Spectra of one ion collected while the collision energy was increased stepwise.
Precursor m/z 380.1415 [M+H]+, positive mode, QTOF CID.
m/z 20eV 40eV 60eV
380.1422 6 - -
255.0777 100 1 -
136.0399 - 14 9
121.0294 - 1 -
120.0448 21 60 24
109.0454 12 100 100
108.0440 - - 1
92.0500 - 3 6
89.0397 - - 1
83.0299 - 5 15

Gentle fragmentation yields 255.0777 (C14H11N2O3+) as the main ion, while stronger fragmentation makes 109.0454 (C7H6F+) the main ion.
- Top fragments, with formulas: 255.0777 C14H11N2O3+, 120.0448 C7H6NO+, 109.0454 C7H6F+
- Empirical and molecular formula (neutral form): C21H18FN3O3
- Inferred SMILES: Cc1cc(=O)[nH]cc1C(=O)Nc1ccc(C(=O)NCc2ccc(F)cc2)cc1
